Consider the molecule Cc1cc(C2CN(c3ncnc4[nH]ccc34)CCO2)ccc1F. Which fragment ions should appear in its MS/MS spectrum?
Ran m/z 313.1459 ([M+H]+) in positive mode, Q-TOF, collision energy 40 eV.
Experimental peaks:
| m/z | rel. int. | ion |
|---|---|---|
| 93.0453 | 12 |  |
| 107.0489 | 8 |  |
| 107.0614 | 6 |  |
| 108.0562 | 4 |  |
| 117.0458 | 5 |  |
| 118.0411 | 23 |  |
| 120.0565 | 14 |  |
| 133.0642 | 13 | C9H9O+ |
| 134.0590 | 15 |  |
| 134.0722 | 63 |  |
| 135.0696 | 12 |  |
| 144.0565 | 6 |  |
| 147.0673 | 8 |  |
| 159.0673 | 10 |  |
| 161.0829 | 100 |  |
| 240.0935 | 9 |  |
| 242.1095 | 7 |  |
| 267.1046 | 5 | C15H12FN4+ |
| 269.1198 | 5 | C15H14FN4+ |
| 313.1463 | 80 | C17H18FN4O+ |
